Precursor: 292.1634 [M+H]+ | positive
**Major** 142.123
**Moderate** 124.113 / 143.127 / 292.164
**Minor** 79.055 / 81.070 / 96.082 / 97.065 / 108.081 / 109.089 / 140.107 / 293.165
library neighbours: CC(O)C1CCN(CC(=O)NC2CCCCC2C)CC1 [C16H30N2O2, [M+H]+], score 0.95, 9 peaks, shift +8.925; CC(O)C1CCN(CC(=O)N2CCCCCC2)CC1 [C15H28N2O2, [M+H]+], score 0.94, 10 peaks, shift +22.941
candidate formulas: C13H20F3N3O (+1.0 ppm), C15H24ClF2N (-1.4 ppm), C8H21N9OS (-9.8 ppm); 15 CHNOPSFCl formulas within 10 ppm
formula: C13H20F3N3O
fragments: 142.123 C8H16NO+, 124.113 C8H14N+, 97.065 C6H9O+
groups: alcohol, tertiary amine, piperidine, imidazole, trifluoromethyl
smiles: CC(O)C1CCN(Cc2nccn2CC(F)(F)F)CC1
instrument: Bruker timsTOF Pro 2
collision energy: stepped 20/40/60 eV
ccs: 162.3
